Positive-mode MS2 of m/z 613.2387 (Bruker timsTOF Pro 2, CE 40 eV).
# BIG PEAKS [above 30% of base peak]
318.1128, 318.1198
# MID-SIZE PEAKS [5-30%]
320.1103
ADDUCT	[2M+Na]+
NEUTRAL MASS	295.1242
PRECURSOR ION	C30H42N2NaO6S2+
FORMULA	C15H21NO3S
RDBE	6
GROUPS	amide, methoxy, benzene ring
SMILES	COc1cc(C(=O)N2CCS(=O)C(C)(C)C2)ccc1C
